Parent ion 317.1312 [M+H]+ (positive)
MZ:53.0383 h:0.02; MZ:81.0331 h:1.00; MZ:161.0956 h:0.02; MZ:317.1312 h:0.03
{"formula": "C17H20N2O2S", "fragments": "81.0331 C5H5O+", "smiles": "CC(C)(C)c1ccc(C(=O)NC(=S)NCc2ccco2)cc1", "instrument": "Orbitrap ID-X", "collision_energy": "20% (normalized)"}
